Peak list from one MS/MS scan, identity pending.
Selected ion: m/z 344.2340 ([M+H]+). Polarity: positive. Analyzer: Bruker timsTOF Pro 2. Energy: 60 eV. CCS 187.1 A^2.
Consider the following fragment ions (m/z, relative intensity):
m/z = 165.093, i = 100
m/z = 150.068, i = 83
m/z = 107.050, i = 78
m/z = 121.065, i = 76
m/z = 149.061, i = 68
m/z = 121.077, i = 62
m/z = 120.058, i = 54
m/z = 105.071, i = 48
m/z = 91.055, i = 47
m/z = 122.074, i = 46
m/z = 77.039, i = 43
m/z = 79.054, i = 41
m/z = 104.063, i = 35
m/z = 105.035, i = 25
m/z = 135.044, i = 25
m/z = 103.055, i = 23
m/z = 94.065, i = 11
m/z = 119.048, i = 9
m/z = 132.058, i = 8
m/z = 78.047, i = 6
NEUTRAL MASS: 343.2260
PRECURSOR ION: C20H30N3O2+
FRAGMENTS: 165.093 C10H13O2+, 149.061 C9H9O2+, 121.077 C7H9N2+, 121.065 C8H9O+, 107.050 C7H7O+
DIAGNOSTIC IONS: 121.065 = methoxybenzyl, 107.050 = hydroxybenzyl, 91.055 = benzyl/tropylium, 77.039 = phenyl
FORMULA: C20H29N3O2
RDBE: 8
GROUPS: methoxy; secondary amine; benzene ring; pyrazole
SMILES: CC(C)n1ncc2c1C(NCc1ccc(OC)c(OC)c1C)CCC2
